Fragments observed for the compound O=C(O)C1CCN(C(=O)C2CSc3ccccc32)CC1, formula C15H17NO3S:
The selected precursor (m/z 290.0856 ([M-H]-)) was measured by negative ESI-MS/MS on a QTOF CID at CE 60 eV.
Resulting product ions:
[135.0267,1.000] C8H7S-,[133.0114,0.578] C8H5S-,[163.0241,0.149],[128.0711,0.115] C6H10NO2-,[149.0064,0.036] C8H5OS-
